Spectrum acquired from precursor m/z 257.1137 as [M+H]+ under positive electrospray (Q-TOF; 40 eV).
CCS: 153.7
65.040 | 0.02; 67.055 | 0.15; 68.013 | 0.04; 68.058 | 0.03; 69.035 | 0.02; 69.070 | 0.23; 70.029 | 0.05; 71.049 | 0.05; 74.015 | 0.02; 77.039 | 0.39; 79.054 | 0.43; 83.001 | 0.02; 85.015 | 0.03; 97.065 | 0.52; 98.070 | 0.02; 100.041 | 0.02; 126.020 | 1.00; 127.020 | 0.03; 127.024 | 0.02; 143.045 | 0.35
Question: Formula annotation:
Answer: C11H16N2O5
Question: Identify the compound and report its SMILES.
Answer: COc1cc(C(=O)NC2(CCO)CCOC2)on1
